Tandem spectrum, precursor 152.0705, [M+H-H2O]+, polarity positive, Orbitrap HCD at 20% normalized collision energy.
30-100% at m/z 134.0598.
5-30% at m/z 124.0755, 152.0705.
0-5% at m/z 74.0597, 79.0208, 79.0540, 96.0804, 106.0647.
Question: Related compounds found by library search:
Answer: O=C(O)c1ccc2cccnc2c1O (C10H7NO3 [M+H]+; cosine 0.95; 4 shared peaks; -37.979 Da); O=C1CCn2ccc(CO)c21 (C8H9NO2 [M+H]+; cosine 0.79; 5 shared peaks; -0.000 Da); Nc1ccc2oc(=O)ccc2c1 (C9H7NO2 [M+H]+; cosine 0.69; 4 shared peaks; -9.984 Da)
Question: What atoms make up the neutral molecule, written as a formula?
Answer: C8H11NO3
Question: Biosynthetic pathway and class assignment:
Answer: Alkaloids / Nicotinic acid alkaloids
Question: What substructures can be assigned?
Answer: alcohol; pyridine
Question: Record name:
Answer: pyridoxine
Question: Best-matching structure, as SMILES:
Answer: Cc1ncc(CO)c(CO)c1O
